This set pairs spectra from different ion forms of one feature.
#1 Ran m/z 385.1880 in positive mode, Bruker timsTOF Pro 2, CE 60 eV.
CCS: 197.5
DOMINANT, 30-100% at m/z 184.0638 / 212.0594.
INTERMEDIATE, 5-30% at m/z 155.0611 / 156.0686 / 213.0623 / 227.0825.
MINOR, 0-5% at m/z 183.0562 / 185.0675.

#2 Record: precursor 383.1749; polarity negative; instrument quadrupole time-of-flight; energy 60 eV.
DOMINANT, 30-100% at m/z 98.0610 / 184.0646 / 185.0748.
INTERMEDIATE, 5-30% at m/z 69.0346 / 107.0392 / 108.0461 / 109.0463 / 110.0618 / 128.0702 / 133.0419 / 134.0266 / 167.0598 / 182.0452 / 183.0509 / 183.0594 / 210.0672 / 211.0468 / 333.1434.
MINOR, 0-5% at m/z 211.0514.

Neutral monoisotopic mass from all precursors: 384.1807 from 385.1880 as [M+H]+; 384.1822 from 383.1749 as [M-H]-.
1. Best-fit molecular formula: C20H24N4O4
2. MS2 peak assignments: from the [M+H]+ precursor, 227.0825 C13H11N2O2+; 212.0594 C12H8N2O2+; 184.0638 C11H8N2O+; 156.0686 C10H8N2+; 155.0611 C10H7N2+
3. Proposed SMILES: c1cccc(Nc2ncccc2C(=O)NCC2(C(N)=O)CCOCC2)c1OC
